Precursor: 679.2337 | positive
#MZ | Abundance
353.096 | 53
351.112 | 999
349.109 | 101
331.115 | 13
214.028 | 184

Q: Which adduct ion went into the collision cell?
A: [2M+Na]+
Q: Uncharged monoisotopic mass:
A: 328.1223
Q: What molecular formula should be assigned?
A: C18H17FN2O3
Q: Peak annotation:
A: 351.112 C18H17FN2NaO3+
Q: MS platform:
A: Bruker timsTOF Pro 2
Q: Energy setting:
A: stepped 20/40/60 eV
Q: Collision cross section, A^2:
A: 250.2
